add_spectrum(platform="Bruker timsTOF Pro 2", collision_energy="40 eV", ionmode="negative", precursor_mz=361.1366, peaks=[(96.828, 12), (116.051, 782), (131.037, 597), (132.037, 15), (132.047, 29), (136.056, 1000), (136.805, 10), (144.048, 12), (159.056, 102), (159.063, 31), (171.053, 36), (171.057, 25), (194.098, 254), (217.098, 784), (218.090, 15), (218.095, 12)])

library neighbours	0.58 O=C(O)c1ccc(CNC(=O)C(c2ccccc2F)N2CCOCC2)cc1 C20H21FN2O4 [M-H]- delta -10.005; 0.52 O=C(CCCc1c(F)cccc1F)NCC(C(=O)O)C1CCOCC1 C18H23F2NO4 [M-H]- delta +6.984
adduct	[M-H]-
formula	C19H20F2N2O3
fragments	217.098 C12H13N2O2-, 194.098 C11H13FNO-, 159.056 C9H7N2O-, 136.056 C8H7FN-, 131.037 C8H5NO-, 116.051 C8H6N-
name	N-[(3-fluoro-4-hydroxyphenyl)methyl]-2-(2-fluorophenyl)-2-(morpholin-4-yl)acetamide
smiles	c1cccc(F)c1C(C(=O)NCc1ccc(O)c(F)c1)N1CCOCC1
